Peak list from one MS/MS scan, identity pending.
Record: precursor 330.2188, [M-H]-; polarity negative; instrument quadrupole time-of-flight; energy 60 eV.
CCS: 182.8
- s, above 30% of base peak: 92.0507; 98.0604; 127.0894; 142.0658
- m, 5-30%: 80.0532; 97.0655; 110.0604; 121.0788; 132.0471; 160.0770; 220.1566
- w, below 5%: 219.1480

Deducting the [M-H]- adduct from the precursor gives 330.2188 + 1.0073 = 331.2261 Da.
Accurate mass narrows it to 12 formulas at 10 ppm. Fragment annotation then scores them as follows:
C19H29N3O2 +0.3 ppm, 95%
C16H30FN3O3 -3.2 ppm, 81%
C12H26FN9O +5.0 ppm, 76%
C15H25N9 +8.4 ppm, 63%
C16H33N3O2S -9.9 ppm, 85%
Consensus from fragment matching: C19H29N3O2 (+0.3 ppm error, RDBE 7).
Fragment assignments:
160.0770 C10H10NO-, loss of C9H18N2O
142.0658 C10H8N-, loss of C9H20N2O2
132.0471 C8H6NO-, loss of C11H22N2O
127.0894 C6H11N2O-, loss of C13H17NO
110.0604 C6H8NO-, loss of C13H20N2O
98.0604 C5H8NO-, loss of C14H20N2O
92.0507 C6H6N-, loss of C13H22N2O2
Identification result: 1-{[2-(4-methylpentanamido)phenyl]methyl}piperidine-3-carboxamide (C19H29N3O2) with SMILES CC(C)CCC(=O)Nc1ccccc1CN1CCCC(C(N)=O)C1.
The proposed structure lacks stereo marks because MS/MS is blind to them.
